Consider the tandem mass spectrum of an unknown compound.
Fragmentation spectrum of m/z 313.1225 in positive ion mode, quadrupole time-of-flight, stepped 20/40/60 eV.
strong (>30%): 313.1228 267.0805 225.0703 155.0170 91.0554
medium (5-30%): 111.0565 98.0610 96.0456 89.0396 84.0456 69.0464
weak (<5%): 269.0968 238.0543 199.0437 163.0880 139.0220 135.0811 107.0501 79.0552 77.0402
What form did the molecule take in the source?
[M+H]+
State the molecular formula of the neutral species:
C14H20N2O4S
What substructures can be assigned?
lactam, sulfonamide, benzene ring
Please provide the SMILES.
CCOCc1cccc(S(=O)(=O)NC2CC(=O)N(C)C2)c1
